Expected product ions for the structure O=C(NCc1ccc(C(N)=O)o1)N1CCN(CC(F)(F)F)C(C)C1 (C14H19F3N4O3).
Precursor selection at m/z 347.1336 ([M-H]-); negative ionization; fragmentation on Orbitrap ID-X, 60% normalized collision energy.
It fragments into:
strong (>30%): 41.998
medium (5-30%): 66.034 68.995
